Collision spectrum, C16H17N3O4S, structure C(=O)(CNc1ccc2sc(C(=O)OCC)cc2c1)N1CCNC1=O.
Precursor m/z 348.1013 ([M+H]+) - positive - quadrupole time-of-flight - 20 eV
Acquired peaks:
- +++ > 30 %: 234.0589 127.0507
- ++ 5–30 %: 348.1013 330.0910 284.0493 262.0538 236.0565 87.0554
Ion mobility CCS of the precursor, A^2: 188.7
